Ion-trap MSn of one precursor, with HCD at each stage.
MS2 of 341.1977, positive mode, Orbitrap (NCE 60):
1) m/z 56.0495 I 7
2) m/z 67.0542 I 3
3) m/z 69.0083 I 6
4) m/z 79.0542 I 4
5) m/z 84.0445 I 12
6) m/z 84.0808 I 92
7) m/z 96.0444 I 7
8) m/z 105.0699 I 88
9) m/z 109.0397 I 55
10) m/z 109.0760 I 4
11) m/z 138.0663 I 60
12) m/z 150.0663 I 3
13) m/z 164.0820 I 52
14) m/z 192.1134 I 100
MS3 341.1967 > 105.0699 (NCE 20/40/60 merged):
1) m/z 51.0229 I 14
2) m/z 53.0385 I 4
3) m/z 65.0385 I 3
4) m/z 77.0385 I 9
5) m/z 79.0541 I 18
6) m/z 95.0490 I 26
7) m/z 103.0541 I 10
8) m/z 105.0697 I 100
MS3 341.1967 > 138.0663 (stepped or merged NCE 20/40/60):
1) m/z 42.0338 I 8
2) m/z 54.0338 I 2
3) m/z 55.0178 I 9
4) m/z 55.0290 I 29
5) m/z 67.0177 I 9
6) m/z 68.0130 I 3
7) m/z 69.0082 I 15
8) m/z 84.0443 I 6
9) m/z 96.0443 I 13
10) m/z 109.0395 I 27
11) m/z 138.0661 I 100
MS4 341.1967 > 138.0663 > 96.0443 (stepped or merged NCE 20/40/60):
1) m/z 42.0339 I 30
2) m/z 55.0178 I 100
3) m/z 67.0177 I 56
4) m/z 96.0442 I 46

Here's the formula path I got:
C19H25N4O2+ -(C11H16N4O2)-> C8H9+
C19H25N4O2+ -(C13H17NO)-> C6H8N3O+ -(CH2N2)-> C5H6NO+
Question: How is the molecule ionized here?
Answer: [M+H]+
Question: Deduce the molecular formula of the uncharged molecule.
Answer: C19H24N4O2
Question: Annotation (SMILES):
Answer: [nH]1c(N2CCCC(NC(=O)Cc3ccc(C)cc3)C2)nc(C)cc1=O
